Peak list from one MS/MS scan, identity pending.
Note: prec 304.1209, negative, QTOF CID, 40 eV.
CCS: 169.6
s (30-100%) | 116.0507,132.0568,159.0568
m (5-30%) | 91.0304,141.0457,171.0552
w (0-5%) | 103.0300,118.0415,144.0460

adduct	[M-H]-
formula	C17H15N5O
smiles	O=C(NCCc1nnc2ccccn12)c1cc2ccccc2[nH]1
name	N-(2-{[1,2,4]triazolo[4,3-a]pyridin-3-yl}ethyl)-1H-indole-2-carboxamide
